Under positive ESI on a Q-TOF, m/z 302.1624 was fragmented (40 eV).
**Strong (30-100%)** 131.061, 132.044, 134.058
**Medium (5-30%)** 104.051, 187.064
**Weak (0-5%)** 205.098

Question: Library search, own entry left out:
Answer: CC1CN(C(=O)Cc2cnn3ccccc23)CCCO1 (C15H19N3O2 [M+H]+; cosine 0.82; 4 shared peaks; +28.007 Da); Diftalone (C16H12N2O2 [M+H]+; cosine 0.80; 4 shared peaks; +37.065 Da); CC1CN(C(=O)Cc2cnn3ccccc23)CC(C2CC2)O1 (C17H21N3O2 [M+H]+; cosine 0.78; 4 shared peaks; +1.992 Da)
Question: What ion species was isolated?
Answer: [M+H]+
Question: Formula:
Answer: C15H19N5O2
Question: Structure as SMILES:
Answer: CC1CCOCCN1C(=O)Cc1ccc(-n2cnnn2)cc1
